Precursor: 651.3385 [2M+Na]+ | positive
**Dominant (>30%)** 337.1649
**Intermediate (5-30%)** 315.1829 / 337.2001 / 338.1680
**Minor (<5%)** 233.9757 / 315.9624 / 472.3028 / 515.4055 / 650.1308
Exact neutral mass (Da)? 314.1743. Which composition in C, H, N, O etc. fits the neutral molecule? C17H22N4O2. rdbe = 9. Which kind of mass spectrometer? Bruker timsTOF Pro 2. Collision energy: 40 eV. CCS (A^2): 240.4.
